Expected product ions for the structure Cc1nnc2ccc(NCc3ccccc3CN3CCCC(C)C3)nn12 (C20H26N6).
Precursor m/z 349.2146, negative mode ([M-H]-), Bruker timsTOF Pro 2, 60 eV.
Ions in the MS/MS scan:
78.022|221, 92.026|122, 104.038|23, 105.034|214, 108.056|24, 116.049|35, 121.052|177 [C5H5N4-], 132.044|348 [C6H4N4-], 133.052|418 [C6H5N4-], 148.063|1000 [C6H6N5-]
Ion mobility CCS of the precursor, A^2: 192.1
